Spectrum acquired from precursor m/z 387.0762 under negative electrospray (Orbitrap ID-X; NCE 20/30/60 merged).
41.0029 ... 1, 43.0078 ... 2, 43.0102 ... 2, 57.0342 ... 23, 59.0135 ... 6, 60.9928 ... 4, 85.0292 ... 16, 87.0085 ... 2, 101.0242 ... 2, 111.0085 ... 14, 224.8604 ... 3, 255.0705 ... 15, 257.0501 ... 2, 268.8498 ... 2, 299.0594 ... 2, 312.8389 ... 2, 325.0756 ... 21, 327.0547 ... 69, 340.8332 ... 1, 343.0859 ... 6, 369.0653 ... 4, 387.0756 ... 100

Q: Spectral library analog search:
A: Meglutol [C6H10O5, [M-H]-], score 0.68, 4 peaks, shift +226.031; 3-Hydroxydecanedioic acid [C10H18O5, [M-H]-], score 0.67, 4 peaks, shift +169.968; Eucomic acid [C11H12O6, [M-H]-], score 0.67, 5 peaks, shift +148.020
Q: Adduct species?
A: [M-H]-
Q: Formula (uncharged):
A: C18H22Cl2O5
Q: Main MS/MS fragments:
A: 327.0547 C16H17Cl2O3-, 325.0756 C17H19Cl2O2-, 57.0342 C3H5O-
Q: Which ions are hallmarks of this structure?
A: 59.0135 = acetate or sugar cross-ring ion
Q: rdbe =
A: 7
Q: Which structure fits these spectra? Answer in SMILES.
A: O=C(O)CC1(O)CC(CCCCCCc2ccc(Cl)cc2Cl)OC1=O
